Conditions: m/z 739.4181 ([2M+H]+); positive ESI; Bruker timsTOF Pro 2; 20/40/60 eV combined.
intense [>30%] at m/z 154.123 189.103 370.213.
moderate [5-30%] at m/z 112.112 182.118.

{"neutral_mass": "369.2052", "formula": "C21H27N3O3", "smiles": "CC(=O)NC1(C(=O)Nc2cccc(-c3nc(C)c(C)o3)c2)CCC(C)CC1"}
